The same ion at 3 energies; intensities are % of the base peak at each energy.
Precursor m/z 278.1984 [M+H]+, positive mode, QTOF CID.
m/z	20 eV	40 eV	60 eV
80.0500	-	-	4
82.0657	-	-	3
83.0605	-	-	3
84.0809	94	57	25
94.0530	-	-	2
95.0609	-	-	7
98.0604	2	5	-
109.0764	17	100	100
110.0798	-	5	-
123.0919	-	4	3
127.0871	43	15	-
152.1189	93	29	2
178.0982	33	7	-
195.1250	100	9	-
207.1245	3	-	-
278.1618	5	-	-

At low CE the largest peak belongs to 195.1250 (C9H15N4O+); by high CE, 109.0764 (C6H9N2+) is largest.
Formula: C14H23N5O
Smiles: Cn1ncc2c1CCCN(C(=O)NCCC1(N)CC1)C2
